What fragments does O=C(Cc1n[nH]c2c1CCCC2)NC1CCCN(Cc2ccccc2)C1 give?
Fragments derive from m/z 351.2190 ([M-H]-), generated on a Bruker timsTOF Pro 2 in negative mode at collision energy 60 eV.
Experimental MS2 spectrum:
104.050:5[C7H6N-] 107.062:82[C6H7N2-] 117.044:5 133.078:11[C8H9N2-] 135.093:100[C8H11N2-] 161.073:6[C9H9N2O-]
